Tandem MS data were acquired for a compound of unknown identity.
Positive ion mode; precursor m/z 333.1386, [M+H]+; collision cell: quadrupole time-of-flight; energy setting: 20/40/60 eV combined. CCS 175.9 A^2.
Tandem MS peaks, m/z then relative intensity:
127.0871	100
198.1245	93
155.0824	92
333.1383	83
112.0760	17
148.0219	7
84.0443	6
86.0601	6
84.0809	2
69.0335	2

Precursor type [M+H]+; M(neutral) = 333.1386 - 1.0073 = 332.1313 Da.
Taking C16H20N4O2S from the 65 candidates at 10 ppm (+1.9 ppm error, RDBE 9).
Can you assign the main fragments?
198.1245 C9H16N3O2+, loss of C7H5NS
155.0824 C7H11N2O2+, loss of C9H10N2S
148.0219 C8H6NS+, loss of C8H15N3O2
127.0871 C6H11N2O+, loss of C10H10N2OS
112.0760 C6H10NO+, loss of C10H11N3OS
86.0601 C4H8NO+, loss of C12H13N3OS
84.0443 C4H6NO+, loss of C12H15N3OS
Which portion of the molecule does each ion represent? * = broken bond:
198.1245 *CN(C)CCN1C(=O)NC(C)(C)C1=O
155.0824 *CCN1C(=O)NC(C)(C)C1=O
148.0219 *Cc1nc2ccccc2s1
The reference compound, CN(CCN1C(=O)NC(C)(C)C1=O)Cc1nc2ccccc2s1, has the formula C16H20N4O2S.
